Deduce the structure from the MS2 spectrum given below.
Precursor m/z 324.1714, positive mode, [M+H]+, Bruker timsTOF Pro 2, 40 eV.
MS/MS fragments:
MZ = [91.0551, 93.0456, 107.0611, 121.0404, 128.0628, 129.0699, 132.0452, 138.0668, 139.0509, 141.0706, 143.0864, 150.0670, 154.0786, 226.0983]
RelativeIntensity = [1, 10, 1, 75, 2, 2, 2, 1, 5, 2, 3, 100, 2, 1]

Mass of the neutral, [M+H]+ basis: 324.1714 - 1.0073 = 323.1641 Da
Got 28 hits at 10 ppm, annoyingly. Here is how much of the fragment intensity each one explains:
C16H22FN3O3 -1.2 ppm, 98%
C19H21N3O2 +2.3 ppm, 99%
C16H25N3O2S -8.1 ppm, 98%
C19H21N3O2 is favoured by the fragmentation data (+2.3 ppm; RDBE 11).
Main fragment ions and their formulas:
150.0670 C7H8N3O+, loss of C12H14O
121.0404 C6H5N2O+, loss of C13H17NO
93.0456 C5H5N2+, loss of C14H17NO2
Pretty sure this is Cc1ccc(C(=O)N2CC3(CCOCC3)C2c2ccccc2)nn1 - formula checks out as C19H21N3O2.
